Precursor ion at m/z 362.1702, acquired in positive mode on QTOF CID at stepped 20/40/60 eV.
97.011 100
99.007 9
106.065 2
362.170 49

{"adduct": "[M+H]+", "formula": "C19H24FN3OS", "smiles": "CN(CC1CC(F)CN1Cc1cccs1)C(=O)CCc1ccncc1", "name": "N-{[(2S,4S)-4-fluoro-1-[(thiophen-2-yl)methyl]pyrrolidin-2-yl]methyl}-N-methyl-3-(pyridin-4-yl)propanamide"}
